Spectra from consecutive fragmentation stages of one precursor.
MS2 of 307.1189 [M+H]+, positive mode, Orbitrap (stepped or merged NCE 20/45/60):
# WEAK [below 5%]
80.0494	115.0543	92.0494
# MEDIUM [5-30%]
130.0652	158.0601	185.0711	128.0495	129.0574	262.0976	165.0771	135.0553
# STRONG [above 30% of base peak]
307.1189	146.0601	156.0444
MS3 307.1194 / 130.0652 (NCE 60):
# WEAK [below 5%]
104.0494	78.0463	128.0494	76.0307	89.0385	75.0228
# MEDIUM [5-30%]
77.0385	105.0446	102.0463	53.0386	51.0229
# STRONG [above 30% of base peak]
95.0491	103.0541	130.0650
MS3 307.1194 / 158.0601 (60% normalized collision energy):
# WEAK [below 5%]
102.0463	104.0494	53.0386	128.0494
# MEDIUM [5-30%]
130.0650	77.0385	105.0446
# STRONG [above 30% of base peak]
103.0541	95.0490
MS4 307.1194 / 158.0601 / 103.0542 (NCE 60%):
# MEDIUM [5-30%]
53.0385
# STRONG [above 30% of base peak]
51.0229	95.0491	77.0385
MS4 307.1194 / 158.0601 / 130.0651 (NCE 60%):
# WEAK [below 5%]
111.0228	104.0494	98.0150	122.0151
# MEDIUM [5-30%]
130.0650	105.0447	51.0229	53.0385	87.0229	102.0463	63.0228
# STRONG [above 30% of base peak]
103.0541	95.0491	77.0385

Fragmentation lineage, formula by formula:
C17H15N4O2+, minus C8H7N3O2 gives C9H8N+
C17H15N4O2+, minus C7H7N3O gives C10H8NO+, minus C2HNO gives C8H7+
C17H15N4O2+, minus C7H7N3O gives C10H8NO+, minus CO gives C9H8N+
formula	C17H14N4O2
smiles	O=C(c1cncc2ccccc12)N1CCc2c(nc[nH]c2=O)C1
